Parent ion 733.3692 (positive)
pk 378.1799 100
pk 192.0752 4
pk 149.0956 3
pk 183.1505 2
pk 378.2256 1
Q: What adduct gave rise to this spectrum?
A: [2M+Na]+
Q: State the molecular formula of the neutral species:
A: C20H25N3O3
Q: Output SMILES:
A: c1cc(C(C)C)ccc1C=CCC(=O)N1CC(O)CC1c1nc(C)no1
Q: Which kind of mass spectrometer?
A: Bruker timsTOF Pro 2
Q: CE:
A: 60 eV
Q: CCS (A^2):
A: 265.2
